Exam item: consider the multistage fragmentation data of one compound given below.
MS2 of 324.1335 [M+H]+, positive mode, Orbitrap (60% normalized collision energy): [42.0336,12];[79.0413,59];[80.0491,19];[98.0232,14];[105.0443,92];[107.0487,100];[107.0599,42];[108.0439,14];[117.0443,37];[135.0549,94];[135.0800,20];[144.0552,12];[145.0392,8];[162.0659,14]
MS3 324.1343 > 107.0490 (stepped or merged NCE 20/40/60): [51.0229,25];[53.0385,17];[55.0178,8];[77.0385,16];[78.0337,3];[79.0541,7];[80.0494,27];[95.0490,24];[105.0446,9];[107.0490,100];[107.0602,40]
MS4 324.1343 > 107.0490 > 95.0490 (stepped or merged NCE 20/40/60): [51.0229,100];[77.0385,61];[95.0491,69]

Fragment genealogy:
C18H18N3O3+ -(C11H11N3O2)-> C7H7O+ -(C)-> C6H7O+
1. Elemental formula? C18H17N3O3
2. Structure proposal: C(C(=O)Nc1cc(-c2cccnc2)no1)c1ccc(OCC)cc1
3. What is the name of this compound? 2-(4-ETHOXYPHENYL)-N-[3-(PYRIDIN-3-YL)-1,2-OXAZOL-5-YL]ACETAMIDE
